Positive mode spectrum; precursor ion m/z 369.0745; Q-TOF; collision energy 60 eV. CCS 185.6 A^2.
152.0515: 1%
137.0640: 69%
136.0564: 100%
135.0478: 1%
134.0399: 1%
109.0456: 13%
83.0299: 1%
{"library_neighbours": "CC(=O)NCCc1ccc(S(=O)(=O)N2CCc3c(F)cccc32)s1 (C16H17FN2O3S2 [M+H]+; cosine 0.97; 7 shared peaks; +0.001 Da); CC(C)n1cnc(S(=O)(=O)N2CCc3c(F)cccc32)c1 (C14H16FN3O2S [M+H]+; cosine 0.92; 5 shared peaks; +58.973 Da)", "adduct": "[M+H]+", "candidate_formulas": "C16H17FN2O3S2 (+2.1 ppm), C14H17ClN6S2 (+7.5 ppm), C12H19ClFN4O2PS (+9.1 ppm); 173 CHNOPSFCl formulas within 10 ppm", "formula": "C16H17FN2O3S2", "smiles": "CC(=O)NCCc1ccc(S(=O)(=O)N2CCc3cc(F)ccc32)s1"}
